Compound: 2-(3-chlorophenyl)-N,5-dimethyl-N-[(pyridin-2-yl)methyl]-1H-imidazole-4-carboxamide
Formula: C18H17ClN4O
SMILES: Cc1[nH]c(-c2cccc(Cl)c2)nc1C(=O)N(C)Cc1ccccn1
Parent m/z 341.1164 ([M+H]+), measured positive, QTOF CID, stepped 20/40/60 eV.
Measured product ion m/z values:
92.050;15 [C6H6N+] 123.093;66 [C7H11N2+] 150.012;9 164.027;23 178.007;17 219.033;100 [C11H8ClN2O+] 341.117;49 [C18H18ClN4O+]
